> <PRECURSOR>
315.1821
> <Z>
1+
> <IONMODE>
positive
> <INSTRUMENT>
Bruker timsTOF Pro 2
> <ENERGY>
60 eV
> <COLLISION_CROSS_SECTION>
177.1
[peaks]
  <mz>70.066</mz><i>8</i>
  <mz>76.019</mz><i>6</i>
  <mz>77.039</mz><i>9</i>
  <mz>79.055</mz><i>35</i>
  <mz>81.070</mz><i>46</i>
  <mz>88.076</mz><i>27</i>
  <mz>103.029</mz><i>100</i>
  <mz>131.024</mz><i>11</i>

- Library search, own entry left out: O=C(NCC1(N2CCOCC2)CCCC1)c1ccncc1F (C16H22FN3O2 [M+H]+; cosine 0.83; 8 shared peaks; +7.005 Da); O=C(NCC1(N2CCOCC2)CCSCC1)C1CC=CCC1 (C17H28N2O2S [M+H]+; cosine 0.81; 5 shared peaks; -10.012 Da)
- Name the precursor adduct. [M+H]+
- Monoisotopic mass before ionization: 314.1743
- Formula: C17H22N4O2
- Please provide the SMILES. c1(C(=O)NCC2(N3CCOCC3)CCCC2)ccc(C#N)cn1
